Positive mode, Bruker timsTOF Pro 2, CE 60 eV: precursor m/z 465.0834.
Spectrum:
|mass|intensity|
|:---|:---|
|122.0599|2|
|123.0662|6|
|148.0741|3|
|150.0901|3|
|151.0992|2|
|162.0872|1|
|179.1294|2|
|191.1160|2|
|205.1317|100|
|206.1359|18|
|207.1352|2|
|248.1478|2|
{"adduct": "[M+Na]+", "formula": "C19H27BrN2O3S", "smiles": "CC(C)C(=O)NCC1CCCN(C(=O)CS(=O)Cc2ccc(Br)cc2)C1"}
